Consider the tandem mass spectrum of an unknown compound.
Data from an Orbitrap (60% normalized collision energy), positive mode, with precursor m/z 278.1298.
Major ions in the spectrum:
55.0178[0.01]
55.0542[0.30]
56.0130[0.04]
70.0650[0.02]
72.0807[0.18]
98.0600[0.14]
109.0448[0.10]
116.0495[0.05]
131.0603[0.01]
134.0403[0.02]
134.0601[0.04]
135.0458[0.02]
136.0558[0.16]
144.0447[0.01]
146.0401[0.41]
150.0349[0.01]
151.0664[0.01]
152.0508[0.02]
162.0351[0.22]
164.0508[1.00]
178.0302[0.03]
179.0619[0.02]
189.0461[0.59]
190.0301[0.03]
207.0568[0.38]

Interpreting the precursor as [M+H]+ gives M = 278.1298 - 1.0073, i.e. 277.1225 Da.
How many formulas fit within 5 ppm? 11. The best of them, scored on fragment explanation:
C14H16FN3O2 -0.5 ppm, 99%
C15H20NO2P -2.3 ppm, 46%
C9H17ClFN7 +2.6 ppm, 64%
The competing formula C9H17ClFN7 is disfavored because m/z 98.0600, explained by C14H16FN3O2 as C5H8NO+, is not a subformula ion of it.
C14H16FN3O2 accounts for the largest share of fragment intensity and is selected (-0.5 ppm, RDBE 8).
Observed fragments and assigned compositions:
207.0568 C10H8FN2O2+, loss of pyrrolidine (C4H9N)
189.0461 C10H6FN2O+, loss of C4H11NO
164.0508 C9H7FNO+, loss of C5H10N2O
162.0351 C9H5FNO+, loss of C5H12N2O
146.0401 C9H5FN+, loss of C5H12N2O2
72.0807 C4H10N+, loss of C10H7FN2O2
55.0542 C4H7+, loss of C10H10FN3O2
Substructure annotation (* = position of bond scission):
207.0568 *C(=O)Nc1ccc2c(c1F)CCNC2=O
164.0508 *c1ccc2c(c1F)CCNC2=O
162.0351 *c1ccc2c(c1F)CCNC2=O
72.0807 *N1CCCC1
Our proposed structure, C1CNC(=O)c2ccc(NC(=O)N3CCCC3)c(F)c21, matches the formula C14H16FN3O2.
